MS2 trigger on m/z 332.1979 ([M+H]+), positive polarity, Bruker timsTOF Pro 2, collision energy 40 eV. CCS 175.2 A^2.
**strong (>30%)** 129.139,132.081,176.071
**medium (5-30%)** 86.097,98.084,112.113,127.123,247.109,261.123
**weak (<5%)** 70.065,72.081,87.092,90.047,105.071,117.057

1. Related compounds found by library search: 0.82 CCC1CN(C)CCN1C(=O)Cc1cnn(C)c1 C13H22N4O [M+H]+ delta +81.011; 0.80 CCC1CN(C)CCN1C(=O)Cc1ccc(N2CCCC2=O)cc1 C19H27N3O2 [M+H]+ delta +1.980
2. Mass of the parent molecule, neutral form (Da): 331.1896
3. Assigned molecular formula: C18H25N3O3
4. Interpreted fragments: 261.123 C14H17N2O3+; 247.109 C13H15N2O3+; 176.071 C10H10NO2+; 132.081 C9H10N+; 129.139 C7H17N2+; 127.123 C7H15N2+; 112.113 C7H14N+; 86.097 C5H12N+
5. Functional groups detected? amide; tertiary amine; carbamate; benzene ring; piperazine
6. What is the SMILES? CCC1CN(C)CCN1C(=O)Cc1ccc(N2CCOC2=O)cc1
